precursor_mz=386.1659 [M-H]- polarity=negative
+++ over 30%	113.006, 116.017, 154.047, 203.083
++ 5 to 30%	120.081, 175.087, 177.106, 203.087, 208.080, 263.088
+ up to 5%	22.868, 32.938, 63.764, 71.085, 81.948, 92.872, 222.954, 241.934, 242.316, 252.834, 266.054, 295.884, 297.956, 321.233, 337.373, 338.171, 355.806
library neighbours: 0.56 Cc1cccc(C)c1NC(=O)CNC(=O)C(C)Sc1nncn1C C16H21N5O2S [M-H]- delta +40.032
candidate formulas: C19H25N5O2S (+0.7 ppm), C16H29ClF3N3S (+2.3 ppm), C11H30ClN9S2 (-5.8 ppm), C16H26F5N3S (-9.3 ppm); 82 CHNOPSFCl formulas within 10 ppm
formula: C19H25N5O2S
smiles: C=CCn1c(C)nnc1SC(C)C(=O)NCC(=O)Nc1c(C)cccc1C
instrument: Bruker timsTOF Pro 2
collision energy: 40 eV
ccs: 198.4
